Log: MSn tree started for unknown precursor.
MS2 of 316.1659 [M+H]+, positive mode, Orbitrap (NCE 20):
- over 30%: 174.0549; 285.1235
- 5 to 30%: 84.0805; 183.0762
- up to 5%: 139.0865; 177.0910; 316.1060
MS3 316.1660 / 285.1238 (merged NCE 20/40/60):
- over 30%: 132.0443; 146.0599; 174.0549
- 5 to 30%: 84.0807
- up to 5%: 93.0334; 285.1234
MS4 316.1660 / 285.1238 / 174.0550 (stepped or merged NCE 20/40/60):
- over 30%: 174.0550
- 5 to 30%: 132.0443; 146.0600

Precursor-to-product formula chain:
C17H22N3O3+, minus CH5N gives C16H17N2O3+, minus C6H9NO gives C10H8NO2+
Formula	C17H21N3O3
Smiles	CNC(=O)C1CCCCN1C(=O)CCc1nc2ccccc2o1
